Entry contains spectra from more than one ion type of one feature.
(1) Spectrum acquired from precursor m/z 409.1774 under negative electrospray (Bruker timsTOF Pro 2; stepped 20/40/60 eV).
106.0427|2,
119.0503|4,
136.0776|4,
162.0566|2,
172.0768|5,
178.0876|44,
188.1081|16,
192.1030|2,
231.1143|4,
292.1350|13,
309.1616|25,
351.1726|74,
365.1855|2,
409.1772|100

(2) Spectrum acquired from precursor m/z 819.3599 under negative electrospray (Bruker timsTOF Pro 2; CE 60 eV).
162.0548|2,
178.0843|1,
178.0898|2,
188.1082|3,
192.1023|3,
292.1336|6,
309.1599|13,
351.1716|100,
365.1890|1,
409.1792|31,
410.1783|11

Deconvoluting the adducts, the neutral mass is 410.1847 from 409.1774 as [M-H]-, 410.1836 from 819.3599 as [2M-H]-.
1. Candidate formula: C23H26N2O5
2. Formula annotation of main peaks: from the [M-H]- precursor, 351.1726 C21H23N2O3-; 309.1616 C19H21N2O2-; 292.1350 C19H18NO2-; 188.1081 C12H14NO-; 178.0876 C10H12NO2-
3. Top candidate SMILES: CC(=O)N1CCc2ccccc2C1CC(=O)NCCc1ccc(OCC(=O)O)cc1
4. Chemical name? 2-(4-{2-[2-(2-acetyl-1,2,3,4-tetrahydroisoquinolin-1-yl)acetamido]ethyl}phenoxy)acetic acid
